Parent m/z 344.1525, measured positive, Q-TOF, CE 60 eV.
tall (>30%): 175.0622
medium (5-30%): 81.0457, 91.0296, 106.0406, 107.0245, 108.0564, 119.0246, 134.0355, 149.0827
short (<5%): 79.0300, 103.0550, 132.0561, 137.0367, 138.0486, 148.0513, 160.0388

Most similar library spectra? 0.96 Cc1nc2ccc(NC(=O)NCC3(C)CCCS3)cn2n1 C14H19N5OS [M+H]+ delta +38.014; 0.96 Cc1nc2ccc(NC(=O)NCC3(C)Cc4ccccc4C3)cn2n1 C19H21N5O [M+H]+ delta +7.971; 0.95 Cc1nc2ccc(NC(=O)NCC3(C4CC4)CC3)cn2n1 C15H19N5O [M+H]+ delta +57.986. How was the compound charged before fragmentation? [M+H]+. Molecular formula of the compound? C17H18FN5O2. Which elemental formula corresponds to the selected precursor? C17H19FN5O2+. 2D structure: COc1ccc(C(C)NC(=O)Nc2ccc3nc(C)nn3c2)cc1F.
